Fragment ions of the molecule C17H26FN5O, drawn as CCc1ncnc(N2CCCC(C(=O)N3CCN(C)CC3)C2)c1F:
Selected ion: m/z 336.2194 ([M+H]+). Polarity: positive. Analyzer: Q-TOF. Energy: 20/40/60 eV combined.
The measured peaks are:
336.220=1.00, 249.097=0.22, 247.100=0.41, 236.120=0.51, 218.109=0.07, 208.125=0.38, 180.094=0.23, 154.078=0.22, 150.011=0.41, 143.062=0.24, 125.052=0.04, 122.999=0.04, 101.108=0.09, 94.065=0.06
